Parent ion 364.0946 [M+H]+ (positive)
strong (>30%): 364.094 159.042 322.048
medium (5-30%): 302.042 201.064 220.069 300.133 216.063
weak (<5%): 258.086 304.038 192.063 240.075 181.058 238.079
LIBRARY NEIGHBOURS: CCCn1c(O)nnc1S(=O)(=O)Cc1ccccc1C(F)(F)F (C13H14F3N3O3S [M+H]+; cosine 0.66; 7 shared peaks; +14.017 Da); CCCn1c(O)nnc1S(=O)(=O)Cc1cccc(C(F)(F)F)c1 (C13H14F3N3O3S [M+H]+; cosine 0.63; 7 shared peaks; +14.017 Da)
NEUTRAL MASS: 363.0864
CANDIDATE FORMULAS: C11H17F4N3O4S (-0.7 ppm), C14H16F3N3O3S (+2.4 ppm), C12H27ClNO3PS2 (+4.1 ppm), C10H16F3N3O8 (-4.5 ppm), C15H17F3NO4P (+7.1 ppm); 114 CHNOPSFCl formulas within 10 ppm
FORMULA: C14H16F3N3O3S
RDBE: 7
GROUPS: sulfone; alcohol; benzene ring; trifluoromethyl
SMILES: CCCn1c(CO)nnc1S(=O)(=O)Cc1ccccc1C(F)(F)F
NAME: (4-propyl-5-{[2-(trifluoromethyl)phenyl]methanesulfonyl}-4H-1,2,4-triazol-3-yl)methanol
INSTRUMENT: Bruker timsTOF Pro 2
COLLISION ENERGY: 20 eV
CCS: 172.4
